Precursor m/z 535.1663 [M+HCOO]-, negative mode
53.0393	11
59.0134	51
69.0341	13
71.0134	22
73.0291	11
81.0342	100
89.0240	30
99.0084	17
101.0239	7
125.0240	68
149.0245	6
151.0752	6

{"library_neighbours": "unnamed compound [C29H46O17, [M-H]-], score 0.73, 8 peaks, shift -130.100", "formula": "C21H30O13", "diagnostic_ions": "59.0134 = acetate or sugar cross-ring ion", "smiles": "C=CC1C(OC2OC(COC3OCC(O)(CO)C3O)C(O)C(O)C2O)OC=C2C(=O)OCCC21", "name": "6'-O-beta-D-Apiofuranosylsweroside", "main_family": "Caprifoliaceae", "instrument": "Orbitrap ID-X", "collision_energy": "NCE 60%"}
